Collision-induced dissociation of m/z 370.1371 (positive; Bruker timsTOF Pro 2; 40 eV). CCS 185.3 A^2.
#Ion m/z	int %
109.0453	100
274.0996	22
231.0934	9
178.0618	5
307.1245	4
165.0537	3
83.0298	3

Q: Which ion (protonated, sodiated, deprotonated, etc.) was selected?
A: [M+H]+
Q: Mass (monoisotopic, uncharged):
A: 369.1289
Q: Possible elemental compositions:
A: C13H17F2N9S (+0.7 ppm), C20H17F2N3O2 (+2.5 ppm), C10H21F2N9S2 (-8.4 ppm); 96 CHNOPSFCl formulas within 10 ppm
Q: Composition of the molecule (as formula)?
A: C20H17F2N3O2
Q: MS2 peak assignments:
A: 307.1245 C19H16FN2O+, 274.0996 C14H13FN3O2+, 178.0618 C8H8N3O2+, 165.0537 C7H7N3O2+, 109.0453 C7H6F+
Q: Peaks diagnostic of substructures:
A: 109.0453 = fluorobenzyl
Q: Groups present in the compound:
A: lactam; urea; benzene ring; aryl fluoride
Q: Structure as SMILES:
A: C(c1ccc(F)cc1)N1CC2=C(C1=O)C(c1ccc(F)cc1)NC(=O)N2C
